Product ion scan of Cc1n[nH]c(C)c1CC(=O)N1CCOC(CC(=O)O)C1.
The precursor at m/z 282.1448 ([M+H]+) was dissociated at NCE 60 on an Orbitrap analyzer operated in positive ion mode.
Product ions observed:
# Peak m/z | height | ion
42.0337 | 32 | C2H4N+
68.0491 | 135 | C4H6N+
69.0570 | 36 | C4H7N+
86.0596 | 56 | C4H8NO+
109.0756 | 1000 | C6H9N2+
137.0706 | 34 | C7H9N2O+
